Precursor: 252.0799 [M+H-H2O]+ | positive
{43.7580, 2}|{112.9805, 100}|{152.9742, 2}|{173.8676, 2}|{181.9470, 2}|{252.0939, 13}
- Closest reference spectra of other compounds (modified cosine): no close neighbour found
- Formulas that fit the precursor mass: C11H15N3O3S (-0.8 ppm), C9H17FNO5P (+1.3 ppm), C12H16NO4P (+5.6 ppm); 26 CHNOPSFCl formulas within 10 ppm
- Which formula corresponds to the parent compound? C11H15N3O3S
- Fragment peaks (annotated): 112.9805 C3HN2OS+
- m/z 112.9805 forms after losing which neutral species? C8H13NO
- List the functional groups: carboxylic acid; amide; piperidine
- Which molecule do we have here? 3-[1-(1,2,5-thiadiazole-3-carbonyl)piperidin-2-yl]propanoic acid
- Can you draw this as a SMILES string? O=C(O)CCC1CCCCN1C(=O)c1cnsn1
- Which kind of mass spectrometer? Bruker timsTOF Pro 2
- Energy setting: 20 eV
